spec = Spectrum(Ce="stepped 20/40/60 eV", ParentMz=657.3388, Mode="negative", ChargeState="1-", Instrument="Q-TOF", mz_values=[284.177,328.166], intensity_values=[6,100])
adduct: [2M-H]-
formula: C18H23N3O3
smiles: Cn1cnc2cc(C(=O)N3CCCC(C(C)(C)C(=O)O)C3)ccc21
name: 2-methyl-2-[1-(1-methyl-1H-1,3-benzodiazole-5-carbonyl)piperidin-3-yl]propanoic acid
